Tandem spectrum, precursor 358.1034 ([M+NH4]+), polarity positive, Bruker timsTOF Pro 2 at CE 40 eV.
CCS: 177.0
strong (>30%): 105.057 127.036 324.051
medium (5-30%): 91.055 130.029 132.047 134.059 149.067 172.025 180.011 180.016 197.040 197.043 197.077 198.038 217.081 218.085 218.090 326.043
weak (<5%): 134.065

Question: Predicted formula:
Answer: C15H14F2N2O3S
Question: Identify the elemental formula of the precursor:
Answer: C15H18F2N3O3S+
Question: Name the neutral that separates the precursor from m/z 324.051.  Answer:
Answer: H6N2
Question: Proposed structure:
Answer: NC(=O)c1cccc(CNS(=O)(=O)Cc2c(F)cccc2F)c1
